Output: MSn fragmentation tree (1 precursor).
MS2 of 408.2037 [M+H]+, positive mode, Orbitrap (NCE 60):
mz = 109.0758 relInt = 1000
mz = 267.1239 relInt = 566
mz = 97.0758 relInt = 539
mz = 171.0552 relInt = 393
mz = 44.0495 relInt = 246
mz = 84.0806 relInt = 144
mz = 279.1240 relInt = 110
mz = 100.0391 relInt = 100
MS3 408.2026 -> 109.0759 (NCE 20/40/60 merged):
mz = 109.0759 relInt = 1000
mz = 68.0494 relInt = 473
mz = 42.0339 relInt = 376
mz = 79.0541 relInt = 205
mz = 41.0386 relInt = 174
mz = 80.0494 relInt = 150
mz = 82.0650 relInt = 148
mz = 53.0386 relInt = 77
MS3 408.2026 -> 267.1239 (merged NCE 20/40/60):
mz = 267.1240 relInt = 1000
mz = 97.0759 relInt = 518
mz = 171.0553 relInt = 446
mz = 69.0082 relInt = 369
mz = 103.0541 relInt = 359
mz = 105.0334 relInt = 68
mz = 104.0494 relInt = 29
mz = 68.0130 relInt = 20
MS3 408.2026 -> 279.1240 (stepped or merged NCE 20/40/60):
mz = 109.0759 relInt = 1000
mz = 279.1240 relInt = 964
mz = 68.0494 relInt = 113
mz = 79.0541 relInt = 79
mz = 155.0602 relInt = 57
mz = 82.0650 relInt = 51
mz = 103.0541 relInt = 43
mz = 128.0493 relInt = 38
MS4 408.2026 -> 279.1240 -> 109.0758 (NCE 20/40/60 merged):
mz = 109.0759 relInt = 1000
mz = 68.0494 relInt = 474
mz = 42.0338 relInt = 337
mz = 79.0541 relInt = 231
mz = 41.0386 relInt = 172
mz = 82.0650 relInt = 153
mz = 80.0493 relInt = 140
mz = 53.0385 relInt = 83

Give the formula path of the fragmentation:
C22H26N5O3+ -(C7H11NO2)-> C15H15N4O+
C22H26N5O3+ -(C6H11NO2)-> C16H15N4O+
1. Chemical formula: C22H25N5O3
2. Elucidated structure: Cc1cc(C)n(-c2nc(-c3ccccc3)cc(=O)n2CC(=O)NCC2CCCO2)n1
